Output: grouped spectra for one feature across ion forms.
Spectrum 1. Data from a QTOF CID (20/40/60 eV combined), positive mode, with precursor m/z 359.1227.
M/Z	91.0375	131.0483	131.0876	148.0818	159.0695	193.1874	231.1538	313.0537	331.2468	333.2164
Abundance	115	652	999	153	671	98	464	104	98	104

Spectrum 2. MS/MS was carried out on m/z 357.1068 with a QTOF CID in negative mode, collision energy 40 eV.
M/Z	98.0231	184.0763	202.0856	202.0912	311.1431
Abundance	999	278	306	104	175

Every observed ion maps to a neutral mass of 358.1154 from 359.1227 as [M+H]+, 358.1141 from 357.1068 as [M-H]-.
- Molecular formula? C16H17F3N2O4
- Which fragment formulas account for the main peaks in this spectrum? from the [M-H]- precursor, 184.0763 C12H10NO-, 98.0231 C2H3F3N-
- Structure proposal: O=C(O)c1cccc(CCNC(=O)C2CC(=O)N(CC(F)(F)F)C2)c1
